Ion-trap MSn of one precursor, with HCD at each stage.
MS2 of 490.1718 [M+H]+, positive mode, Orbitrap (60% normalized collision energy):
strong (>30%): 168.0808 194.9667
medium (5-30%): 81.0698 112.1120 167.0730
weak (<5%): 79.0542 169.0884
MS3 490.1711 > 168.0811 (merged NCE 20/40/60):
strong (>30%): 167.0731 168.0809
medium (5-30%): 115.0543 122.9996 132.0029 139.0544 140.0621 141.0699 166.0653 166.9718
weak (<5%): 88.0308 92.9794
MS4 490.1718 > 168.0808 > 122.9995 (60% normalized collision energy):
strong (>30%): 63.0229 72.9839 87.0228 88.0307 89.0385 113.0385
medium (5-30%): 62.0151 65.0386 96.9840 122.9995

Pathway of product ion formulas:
C28H29ClN3OS+ -(C16H19ClN2OS)-> C12H10N+
{"formula": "C28H28ClN3OS", "class": "Phenylpyridines", "smiles": "CNC1CCC(N(Cc2cccc(-c3ccncc3)c2)C(=O)c2sc3ccccc3c2Cl)CC1"}
